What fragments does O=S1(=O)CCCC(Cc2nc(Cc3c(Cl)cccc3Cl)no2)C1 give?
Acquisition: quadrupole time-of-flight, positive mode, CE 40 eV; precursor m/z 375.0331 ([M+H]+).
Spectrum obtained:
81.0708:48 (C6H9+),147.0482:170 (C6H11O2S+),158.9769:999 (C7H5Cl2+),166.0302:69,171.9721:22,175.0433:34,200.9989:30 (C8H7Cl2N2+)
Ion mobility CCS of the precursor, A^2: 171.9
